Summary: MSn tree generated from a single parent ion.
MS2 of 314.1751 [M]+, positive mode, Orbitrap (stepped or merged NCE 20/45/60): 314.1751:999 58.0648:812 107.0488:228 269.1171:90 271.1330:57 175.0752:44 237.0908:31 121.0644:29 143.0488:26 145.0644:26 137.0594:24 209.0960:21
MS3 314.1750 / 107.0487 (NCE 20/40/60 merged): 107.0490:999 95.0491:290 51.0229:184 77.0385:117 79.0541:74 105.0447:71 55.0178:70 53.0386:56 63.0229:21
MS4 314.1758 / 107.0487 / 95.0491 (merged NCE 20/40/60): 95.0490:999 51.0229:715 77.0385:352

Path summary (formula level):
C19H24NO3+, minus C12H17NO2 gives C7H7O+, minus C gives C6H7O+
Formula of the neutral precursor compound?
C19H24NO3+
Annotated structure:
COc1cc2c(cc1O)C(Cc1ccc(O)cc1)[N+](C)(C)CC2
Exam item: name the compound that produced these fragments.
Magnocurarine
